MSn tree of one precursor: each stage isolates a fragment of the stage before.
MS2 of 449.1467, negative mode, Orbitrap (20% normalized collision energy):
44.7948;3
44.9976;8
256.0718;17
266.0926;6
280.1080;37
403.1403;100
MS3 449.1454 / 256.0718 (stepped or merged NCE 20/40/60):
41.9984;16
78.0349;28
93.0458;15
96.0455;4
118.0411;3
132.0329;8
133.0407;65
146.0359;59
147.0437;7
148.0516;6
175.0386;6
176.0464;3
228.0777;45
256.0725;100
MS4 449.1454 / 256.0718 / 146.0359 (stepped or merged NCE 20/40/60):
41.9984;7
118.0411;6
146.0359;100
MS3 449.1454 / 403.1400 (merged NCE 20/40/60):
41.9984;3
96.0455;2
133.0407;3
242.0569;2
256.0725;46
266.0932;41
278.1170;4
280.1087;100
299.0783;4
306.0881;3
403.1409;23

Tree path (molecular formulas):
C23H21N4O6-, minus CH2O2 gives C22H19N4O4-
- Ionized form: [M+HCOO]-
- Which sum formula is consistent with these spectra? C22H20N4O4
- Annotation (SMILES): O=C(Cn1c(=O)n(CCc2ccccc2)c(=O)c2ncccc21)NCc1ccco1
